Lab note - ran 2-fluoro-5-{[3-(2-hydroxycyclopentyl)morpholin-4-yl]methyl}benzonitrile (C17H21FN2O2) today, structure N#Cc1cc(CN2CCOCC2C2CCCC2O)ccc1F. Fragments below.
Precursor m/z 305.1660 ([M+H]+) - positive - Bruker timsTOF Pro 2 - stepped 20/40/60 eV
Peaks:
abundant: 134.0411 [C8H5FN+],219.0939 [C12H12FN2O+],305.1667 [C17H22FN2O2+]
less abundant: 107.0299 [C7H4F+],287.1563 [C17H20FN2O+]
low abundance: 86.0609 [C4H8NO+],177.0831 [C10H10FN2+]
